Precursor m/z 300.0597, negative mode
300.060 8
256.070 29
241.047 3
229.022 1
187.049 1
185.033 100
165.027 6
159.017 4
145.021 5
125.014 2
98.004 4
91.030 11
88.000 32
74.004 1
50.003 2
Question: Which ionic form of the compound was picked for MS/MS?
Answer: [M-H]-
Question: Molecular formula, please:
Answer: C12H10F3N3O3
Question: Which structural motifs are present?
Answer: carboxylic acid; amide; pyridine; imidazole; trifluoromethyl
Question: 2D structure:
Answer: FC(F)(F)c1cn2ccc(C(=O)NC(C)C(=O)O)cc2n1
Question: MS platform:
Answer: Orbitrap ID-X, MSn scans merged into one pseudo-MS2
Question: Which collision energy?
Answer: merged NCE 20/30/40/60
